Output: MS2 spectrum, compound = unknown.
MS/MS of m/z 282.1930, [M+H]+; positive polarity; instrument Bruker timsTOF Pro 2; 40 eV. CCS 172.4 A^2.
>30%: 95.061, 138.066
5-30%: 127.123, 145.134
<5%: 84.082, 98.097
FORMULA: C13H23N5O2
SMILES: CC(O)CN1CCN(C(=O)NCc2nccn2C)CC1
NAME: 4-[(2R)-2-hydroxypropyl]-N-[(1-methyl-1H-imidazol-2-yl)methyl]piperazine-1-carboxamide
